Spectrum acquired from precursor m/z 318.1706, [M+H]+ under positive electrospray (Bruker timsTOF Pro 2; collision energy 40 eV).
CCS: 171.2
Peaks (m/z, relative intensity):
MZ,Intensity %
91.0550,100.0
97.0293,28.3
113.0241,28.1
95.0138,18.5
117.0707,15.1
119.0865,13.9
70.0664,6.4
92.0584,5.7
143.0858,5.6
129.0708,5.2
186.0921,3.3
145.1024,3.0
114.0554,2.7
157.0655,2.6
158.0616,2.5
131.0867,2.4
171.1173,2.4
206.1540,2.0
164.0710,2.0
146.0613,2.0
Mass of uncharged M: 317.1627. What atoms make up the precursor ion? C18H24NO4+. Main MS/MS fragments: 117.0707 C9H9+, 113.0241 C5H5O3+, 97.0293 C5H5O2+, 95.0138 C5H3O2+, 91.0550 C7H7+. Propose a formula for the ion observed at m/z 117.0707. C9H9+. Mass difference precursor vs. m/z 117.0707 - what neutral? C9H15NO4. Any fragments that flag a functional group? 91.0550 = benzyl/tropylium, 70.0664 = pyrrolinium (proline/pyrrolidine immonium). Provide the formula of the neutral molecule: C18H23NO4. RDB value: 8. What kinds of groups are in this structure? carboxylic acid; amide; benzene ring; pyrrolidine. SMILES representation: O=C(O)C1(C(=O)N2CCC(OCCCc3ccccc3)C2)CC1.
